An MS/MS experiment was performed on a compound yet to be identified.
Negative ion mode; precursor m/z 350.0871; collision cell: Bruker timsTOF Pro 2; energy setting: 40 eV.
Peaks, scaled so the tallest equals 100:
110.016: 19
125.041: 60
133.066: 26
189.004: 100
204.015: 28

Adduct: [M-H]-. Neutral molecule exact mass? 351.0941. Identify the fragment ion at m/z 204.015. C7H7FNO3S-. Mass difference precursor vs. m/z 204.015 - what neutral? C10H10O. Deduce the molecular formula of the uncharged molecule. C17H18FNO4S. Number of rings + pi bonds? 9. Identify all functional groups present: methoxy; sulfonamide; benzene ring; aryl fluoride. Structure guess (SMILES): c12ccccc1C(CNS(=O)(=O)c1ccc(F)c(OC)c1)CCO2. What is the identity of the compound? N-[(3,4-dihydro-2H-1-benzopyran-4-yl)methyl]-4-fluoro-3-methoxybenzene-1-sulfonamide.
